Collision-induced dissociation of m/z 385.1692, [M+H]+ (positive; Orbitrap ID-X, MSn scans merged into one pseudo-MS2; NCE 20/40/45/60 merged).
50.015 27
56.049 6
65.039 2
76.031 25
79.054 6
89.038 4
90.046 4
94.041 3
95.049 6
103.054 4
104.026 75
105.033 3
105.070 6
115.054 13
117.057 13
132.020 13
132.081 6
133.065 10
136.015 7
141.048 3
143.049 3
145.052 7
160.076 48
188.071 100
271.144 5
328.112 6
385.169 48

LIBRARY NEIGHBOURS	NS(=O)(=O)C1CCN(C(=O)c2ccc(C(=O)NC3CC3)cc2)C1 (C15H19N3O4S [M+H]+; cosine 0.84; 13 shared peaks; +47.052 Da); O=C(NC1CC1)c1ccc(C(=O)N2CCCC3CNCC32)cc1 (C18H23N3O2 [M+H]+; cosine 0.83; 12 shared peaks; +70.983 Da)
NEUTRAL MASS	384.1620
FORMULA	C20H24N4O2S
PRECURSOR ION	C20H25N4O2S+
RDBE	11
GROUPS	amide, benzene ring, piperazine, thiazole
SMILES	c1cc(C(=O)NC2CC2)ccc1C(=O)N1CCN(c2nc(C)cs2)C(C)C1
